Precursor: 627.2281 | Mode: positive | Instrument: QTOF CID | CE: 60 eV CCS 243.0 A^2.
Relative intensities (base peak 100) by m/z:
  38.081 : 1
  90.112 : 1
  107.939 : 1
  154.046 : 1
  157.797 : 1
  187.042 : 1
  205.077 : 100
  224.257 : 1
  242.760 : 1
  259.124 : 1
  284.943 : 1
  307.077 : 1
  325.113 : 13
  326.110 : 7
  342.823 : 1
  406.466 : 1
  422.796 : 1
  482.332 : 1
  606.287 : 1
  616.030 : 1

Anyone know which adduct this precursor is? [2M+Na]+
Elemental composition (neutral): C15H18N4OS
Formula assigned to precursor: C30H36N8NaO2S2+
Connectivity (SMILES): O=C(NCCc1nc2c(s1)CCCC2)Nc1cccnc1
Which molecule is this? 1-(pyridin-3-yl)-3-[2-(4,5,6,7-tetrahydro-1,3-benzothiazol-2-yl)ethyl]urea
